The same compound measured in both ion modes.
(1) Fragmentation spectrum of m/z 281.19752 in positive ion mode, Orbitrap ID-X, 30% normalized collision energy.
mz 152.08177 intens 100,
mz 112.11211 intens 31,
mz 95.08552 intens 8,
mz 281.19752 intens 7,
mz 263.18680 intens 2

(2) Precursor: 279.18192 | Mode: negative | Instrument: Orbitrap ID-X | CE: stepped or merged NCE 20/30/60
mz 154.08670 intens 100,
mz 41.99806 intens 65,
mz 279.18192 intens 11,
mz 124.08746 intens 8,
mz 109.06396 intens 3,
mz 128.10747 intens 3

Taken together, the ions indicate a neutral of 280.1902 from 281.19752 as [M+H]+; 280.1892 from 279.18192 as [M-H]-.
So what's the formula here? C14H24N4O2. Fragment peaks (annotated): from the [M-H]- precursor, 154.08670 C8H12NO2-; 124.08746 C6H10N3-; 41.99806 CNO-. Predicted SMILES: CCc1nn(C)cc1NC(=O)NCC1(O)CCCCC1.
